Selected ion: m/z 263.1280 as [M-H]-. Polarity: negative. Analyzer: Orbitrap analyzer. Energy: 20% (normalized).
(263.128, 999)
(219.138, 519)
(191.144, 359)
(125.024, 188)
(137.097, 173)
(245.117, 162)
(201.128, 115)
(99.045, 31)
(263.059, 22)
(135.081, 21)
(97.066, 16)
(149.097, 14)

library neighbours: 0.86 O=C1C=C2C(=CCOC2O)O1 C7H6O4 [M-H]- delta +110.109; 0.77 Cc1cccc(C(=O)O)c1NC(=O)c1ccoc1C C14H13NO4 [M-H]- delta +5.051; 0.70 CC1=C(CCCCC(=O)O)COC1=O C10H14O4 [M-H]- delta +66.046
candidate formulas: C9H21N4O3P (+0.6 ppm), C16H21FS (+1.8 ppm), C8H17FN6O3 (+2.5 ppm), C13H22F2OS (-2.5 ppm), C15H20O4 (-3.3 ppm); 6 CHNOPSFCl formulas within 5 ppm
formula: C15H20O4
fragments: 245.117 C15H17O3-, 219.138 C14H19O2-, 201.128 C14H17O-, 191.144 C13H19O-
class: Lipids and lipid-like molecules > Prenol lipids > Terpene lactones
np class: Terpenoids > Sesquiterpenoids
groups: lactone, ketone, alcohol
smiles: CC1=CCCC(C)C(=O)CC2=C(C)C(=O)OC2(O)C1
name: (9E)-11a-hydroxy-3,6,10-trimethyl-6,7,8,11-tetrahydro-4H-cyclodeca[b]furan-2,5-dione
